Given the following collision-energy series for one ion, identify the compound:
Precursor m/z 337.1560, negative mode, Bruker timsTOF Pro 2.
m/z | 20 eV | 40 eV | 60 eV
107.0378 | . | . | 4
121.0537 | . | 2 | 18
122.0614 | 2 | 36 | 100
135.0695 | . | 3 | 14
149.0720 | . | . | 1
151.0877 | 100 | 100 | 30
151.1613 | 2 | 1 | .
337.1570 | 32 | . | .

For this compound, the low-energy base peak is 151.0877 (C8H11N2O-) and the high-energy base peak is 122.0614 (C7H8NO-).
Name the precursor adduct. [M-H]-. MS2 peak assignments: 151.0877 C8H11N2O-; 135.0695 C8H9NO-; 122.0614 C7H8NO-; 121.0537 C7H7NO-. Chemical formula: C20H22N2O3. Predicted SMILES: Cc1cc2occ(CC(=O)NCc3[nH]cc(C)c(=O)c3C)c2cc1C.
